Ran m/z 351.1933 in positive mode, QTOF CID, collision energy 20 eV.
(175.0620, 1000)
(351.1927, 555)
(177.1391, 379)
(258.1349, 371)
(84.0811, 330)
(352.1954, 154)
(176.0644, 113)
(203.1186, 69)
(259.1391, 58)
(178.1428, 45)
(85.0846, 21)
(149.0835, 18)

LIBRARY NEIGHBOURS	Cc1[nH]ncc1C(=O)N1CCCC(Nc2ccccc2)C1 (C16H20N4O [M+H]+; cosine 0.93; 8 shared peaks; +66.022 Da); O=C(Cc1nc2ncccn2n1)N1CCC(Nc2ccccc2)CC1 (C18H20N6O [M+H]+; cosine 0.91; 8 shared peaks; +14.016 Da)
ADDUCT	[M+H]+
CANDIDATE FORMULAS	C16H31O6P (+0.6 ppm), C19H22N6O (+1.5 ppm), C18H32ClFOS (+3.9 ppm), C16H28F2N2O2S (+5.9 ppm), C12H27N6O4P (+8.2 ppm); 43 CHNOPSFCl formulas within 10 ppm
FORMULA	C19H22N6O
FRAGMENTS	258.1349 C13H16N5O+; 177.1391 C11H17N2+; 175.0620 C8H7N4O+
DIAGNOSTIC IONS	84.0811 = tetrahydropyridinium (piperidine type)
SMILES	Cn1cc(-c2n[nH]cc2C(=O)N2CCCC(Nc3ccccc3)C2)cn1
